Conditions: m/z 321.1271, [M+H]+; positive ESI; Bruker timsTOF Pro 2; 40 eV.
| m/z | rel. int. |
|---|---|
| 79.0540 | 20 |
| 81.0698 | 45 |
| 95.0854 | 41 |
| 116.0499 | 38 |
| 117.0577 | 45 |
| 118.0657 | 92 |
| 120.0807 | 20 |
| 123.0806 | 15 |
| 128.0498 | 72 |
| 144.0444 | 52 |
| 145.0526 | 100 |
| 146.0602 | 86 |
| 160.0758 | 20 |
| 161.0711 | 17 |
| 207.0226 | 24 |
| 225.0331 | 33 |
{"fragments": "146.0602 C9H8NO+, 145.0526 C9H7NO+, 144.0444 C9H6NO+, 128.0498 C9H6N+, 118.0657 C8H8N+", "formula": "C16H20N2O3S", "rdbe": "8", "smiles": "NS(=O)(=O)c1ccc2c(c1)N(C(=O)CC1=CCCCC1)CC2"}
